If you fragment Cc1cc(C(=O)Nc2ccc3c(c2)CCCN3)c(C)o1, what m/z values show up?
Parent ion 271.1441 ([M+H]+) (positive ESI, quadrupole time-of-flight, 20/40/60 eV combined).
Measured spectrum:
major, over 30% | 97.065 [C6H9O+],123.044 [C7H7O2+],147.092 [C9H11N2+],271.145 [C16H19N2O2+]
moderate, 5 to 30% | 81.034 [C5H5O+],243.113 [C14H15N2O2+]
